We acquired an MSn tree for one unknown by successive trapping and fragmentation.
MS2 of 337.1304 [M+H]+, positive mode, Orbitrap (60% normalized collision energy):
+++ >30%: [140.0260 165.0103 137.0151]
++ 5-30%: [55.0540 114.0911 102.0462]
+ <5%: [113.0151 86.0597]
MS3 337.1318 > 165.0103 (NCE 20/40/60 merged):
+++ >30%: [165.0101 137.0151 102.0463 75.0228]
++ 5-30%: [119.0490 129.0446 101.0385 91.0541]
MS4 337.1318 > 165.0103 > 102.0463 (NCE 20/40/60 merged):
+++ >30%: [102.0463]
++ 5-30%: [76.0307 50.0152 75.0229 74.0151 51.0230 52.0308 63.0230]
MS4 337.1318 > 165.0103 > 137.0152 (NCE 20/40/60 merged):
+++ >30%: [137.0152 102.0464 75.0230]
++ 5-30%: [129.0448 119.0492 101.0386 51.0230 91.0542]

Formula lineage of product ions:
C17H22ClN2O3+ -(C8H16N2O2)-> C9H6ClO+ -(CClO)-> C8H6+
C17H22ClN2O3+ -(C8H16N2O2)-> C9H6ClO+ -(CO)-> C8H6Cl+
Question: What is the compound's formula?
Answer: C17H21ClN2O3
Question: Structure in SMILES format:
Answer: CC(=O)NC(CC(=O)N1CCOCC12CC2)c1ccc(Cl)cc1
